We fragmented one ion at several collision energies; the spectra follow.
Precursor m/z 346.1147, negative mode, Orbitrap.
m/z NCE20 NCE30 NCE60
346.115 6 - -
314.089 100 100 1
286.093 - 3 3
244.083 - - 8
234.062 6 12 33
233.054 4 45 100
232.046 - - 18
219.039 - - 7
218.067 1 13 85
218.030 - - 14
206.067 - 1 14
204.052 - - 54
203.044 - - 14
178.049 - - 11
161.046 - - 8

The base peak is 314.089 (C14H12N5O4-) when the collision energy is low and 233.054 (C9H7N5O3-) when it is high.
Adduct: [M-H]-
Fragments: 314.089 C14H12N5O4-, 234.062 C9H8N5O3-, 233.054 C9H7N5O3-, 232.046 C9H6N5O3-, 218.067 C9H8N5O2-, 206.067 C8H8N5O2-, 204.052 C8H6N5O2-
Formula: C15H17N5O5
Smiles: COC(=O)Cn1c(NCc2ccco2)nc2c1c(=O)n(C)c(=O)n2C
